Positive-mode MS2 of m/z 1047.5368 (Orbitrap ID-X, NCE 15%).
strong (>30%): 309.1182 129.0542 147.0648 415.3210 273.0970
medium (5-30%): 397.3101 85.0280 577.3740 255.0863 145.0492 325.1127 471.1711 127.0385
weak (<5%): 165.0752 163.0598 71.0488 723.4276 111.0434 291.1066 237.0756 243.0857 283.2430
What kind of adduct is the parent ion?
[M+H]+
Formula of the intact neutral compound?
C51H82O22
What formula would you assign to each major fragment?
415.3210 C27H43O3+; 397.3101 C27H41O2+; 325.1127 C12H21O10+; 309.1182 C12H21O9+; 147.0648 C6H11O4+; 145.0492 C6H9O4+; 129.0542 C6H9O3+; 85.0280 C4H5O2+
Predicted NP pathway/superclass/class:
Terpenoids > Steroids
Compound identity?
Zingiberen newsaponin
Inferred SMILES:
OC1C(OC2OC(CO)C(O)C(OC3OC(CO)C(O)C(O)C3O)C2O)C(CO)OC(OC2CCC3(C)C(=CCC4C3CCC3(C)C4CC4OC5(CCC(C)CO5)C(C)C43)C2)C1OC1OC(C)C(O)C(O)C1O
